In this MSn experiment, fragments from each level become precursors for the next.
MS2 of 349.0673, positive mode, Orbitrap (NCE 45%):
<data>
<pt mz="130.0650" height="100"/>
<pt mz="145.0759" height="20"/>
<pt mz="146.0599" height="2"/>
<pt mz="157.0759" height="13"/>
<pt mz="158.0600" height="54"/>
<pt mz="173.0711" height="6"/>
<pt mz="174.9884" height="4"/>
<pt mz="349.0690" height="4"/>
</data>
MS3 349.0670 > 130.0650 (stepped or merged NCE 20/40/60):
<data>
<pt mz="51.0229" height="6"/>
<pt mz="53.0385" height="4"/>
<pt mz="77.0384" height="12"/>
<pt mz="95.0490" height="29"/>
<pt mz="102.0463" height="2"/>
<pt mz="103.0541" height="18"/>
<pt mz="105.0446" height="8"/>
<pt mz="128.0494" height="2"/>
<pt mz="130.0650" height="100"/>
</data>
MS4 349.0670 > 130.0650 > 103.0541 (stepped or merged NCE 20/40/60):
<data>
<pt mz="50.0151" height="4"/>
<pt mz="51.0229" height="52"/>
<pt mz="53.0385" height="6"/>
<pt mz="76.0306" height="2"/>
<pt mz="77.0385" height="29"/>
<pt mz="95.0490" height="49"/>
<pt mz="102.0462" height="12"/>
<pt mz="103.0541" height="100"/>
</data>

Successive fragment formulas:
C16H17N2O3S2+ -(C7H9NO3S2)-> C9H8N+ -(CHN)-> C8H7+
Q: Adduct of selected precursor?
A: [M+H]+
Q: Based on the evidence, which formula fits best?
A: C16H16N2O3S2
Q: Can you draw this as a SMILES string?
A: CCc1ccc(S(=O)(=O)NCc2cccnc2-c2ccco2)s1
